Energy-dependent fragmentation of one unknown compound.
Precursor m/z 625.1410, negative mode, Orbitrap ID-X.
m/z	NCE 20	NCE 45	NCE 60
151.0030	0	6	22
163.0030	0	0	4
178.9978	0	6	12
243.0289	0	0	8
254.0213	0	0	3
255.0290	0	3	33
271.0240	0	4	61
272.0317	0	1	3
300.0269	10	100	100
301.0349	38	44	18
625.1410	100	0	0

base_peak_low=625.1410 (C27H29O17-); base_peak_high=300.0269 (C15H8O7-)
1. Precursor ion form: [M-H]-
2. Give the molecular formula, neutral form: C27H30O17
3. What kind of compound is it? Phenylpropanoids and polyketides / Flavonoids
4. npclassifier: Shikimates and Phenylpropanoids; Flavonoids; Flavonols
5. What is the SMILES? O=c1c(OC2OC(COC3OC(CO)C(O)C(O)C3O)C(O)C(O)C2O)c(-c2ccc(O)c(O)c2)oc2cc(O)cc(O)c12
6. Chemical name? Quercetin 3-gentiobioside
7. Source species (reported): Vicia faba, Vachellia tortilis, Arnica viscosa, Arnica venosa and 18 more
